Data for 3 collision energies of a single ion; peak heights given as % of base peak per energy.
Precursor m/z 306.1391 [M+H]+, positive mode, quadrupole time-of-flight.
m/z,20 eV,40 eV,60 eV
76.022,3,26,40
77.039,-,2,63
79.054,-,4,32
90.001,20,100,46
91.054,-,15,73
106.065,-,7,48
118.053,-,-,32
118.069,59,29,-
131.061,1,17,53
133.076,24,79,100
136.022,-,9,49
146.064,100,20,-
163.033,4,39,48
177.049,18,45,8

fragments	146.064 C6H12NOS+; 118.069 C5H12NS+; 91.054 C7H7+; 90.001 C2H4NOS+; 79.054 C6H7+; 77.039 C6H5+
formula	C14H19N5OS
smiles	CCC(C)NC(=O)CSc1nnnn1-c1ccc(C)cc1
